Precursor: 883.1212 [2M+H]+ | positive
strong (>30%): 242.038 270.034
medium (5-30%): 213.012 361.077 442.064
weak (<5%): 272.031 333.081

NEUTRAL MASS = 441.0565
FORMULA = C19H15N5O4S2
SMILES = NS(=O)(=O)c1cccc(NC(=O)Cn2cnc3c(-c4ccccc4)nsc3c2=O)c1
INSTRUMENT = Bruker timsTOF Pro 2
COLLISION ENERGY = 60 eV
CCS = 268.4
